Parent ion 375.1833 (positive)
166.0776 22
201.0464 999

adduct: [M+H]+
neutral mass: 374.1761
formula: C21H27ClN2O2
rdbe: 9
smiles: OCCOCCN1CCN(C(c2ccccc2)c2ccc(Cl)cc2)CC1
name: hydroxyzine
instrument: Orbitrap ID-X
collision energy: NCE 30
